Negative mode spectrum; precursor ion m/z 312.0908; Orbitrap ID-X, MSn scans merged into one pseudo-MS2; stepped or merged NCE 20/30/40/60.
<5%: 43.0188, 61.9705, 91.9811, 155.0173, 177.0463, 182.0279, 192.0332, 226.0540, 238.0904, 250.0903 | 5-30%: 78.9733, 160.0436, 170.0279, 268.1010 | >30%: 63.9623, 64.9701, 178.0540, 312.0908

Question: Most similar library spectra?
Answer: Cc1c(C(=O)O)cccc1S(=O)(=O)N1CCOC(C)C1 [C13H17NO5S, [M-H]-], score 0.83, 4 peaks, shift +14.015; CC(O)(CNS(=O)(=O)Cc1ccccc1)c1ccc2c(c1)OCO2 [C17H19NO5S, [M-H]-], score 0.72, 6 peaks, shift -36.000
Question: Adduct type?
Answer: [M-H]-
Question: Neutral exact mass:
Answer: 313.0984
Question: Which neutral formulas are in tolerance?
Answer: C8H17F5N3O2P (+0.7 ppm), C14H19NO5S (-1.0 ppm), C15H20FNOS2 (+3.3 ppm); 21 CHNOPSFCl formulas within 5 ppm
Question: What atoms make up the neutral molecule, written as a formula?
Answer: C14H19NO5S
Question: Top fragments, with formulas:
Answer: 268.1010 C13H18NO3S-; 178.0540 C6H12NO3S-; 78.9733 HNO2S-; 64.9701 HO2S-; 63.9623 O2S-
Question: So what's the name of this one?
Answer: 4-[2-(oxolan-2-yl)ethylsulfamoylmethyl]benzoic acid
Question: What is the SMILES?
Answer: O=C(O)c1ccc(CS(=O)(=O)NCCC2CCCO2)cc1
